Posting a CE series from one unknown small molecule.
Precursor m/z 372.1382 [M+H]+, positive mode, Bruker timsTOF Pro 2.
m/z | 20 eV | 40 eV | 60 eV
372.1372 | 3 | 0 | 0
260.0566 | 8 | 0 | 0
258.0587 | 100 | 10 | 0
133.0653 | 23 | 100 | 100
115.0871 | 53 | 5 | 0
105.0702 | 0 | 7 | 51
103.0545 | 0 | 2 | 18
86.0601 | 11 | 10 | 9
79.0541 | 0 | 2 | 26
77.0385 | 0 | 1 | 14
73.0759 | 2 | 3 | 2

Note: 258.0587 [C14H12NO2S+] is the top peak at low CE, replaced by 133.0653 [C9H9O+] once the energy is high.
MS2 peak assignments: 258.0587 C14H12NO2S+; 133.0653 C9H9O+; 115.0871 C5H11N2O+; 105.0702 C8H9+; 103.0545 C8H7+; 86.0601 C4H8NO+; 79.0541 C6H7+; 77.0385 C6H5+. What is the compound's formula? C19H21N3O3S. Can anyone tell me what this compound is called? 4-ethyl-N-[3-(5-oxo-1,4-diazepane-1-carbonyl)thiophen-2-yl]benzamide. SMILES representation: CCc1ccc(C(=O)Nc2sccc2C(=O)N2CCNC(=O)CC2)cc1.
